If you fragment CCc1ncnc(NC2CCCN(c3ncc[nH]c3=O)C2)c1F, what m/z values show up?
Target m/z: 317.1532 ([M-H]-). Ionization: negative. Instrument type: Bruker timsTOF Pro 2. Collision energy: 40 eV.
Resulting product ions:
{120.0562=21 / 122.0353=22 / 125.0396=58 / 140.0629=999 / 148.0524=29 / 176.0826=102}
Collision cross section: 264.9
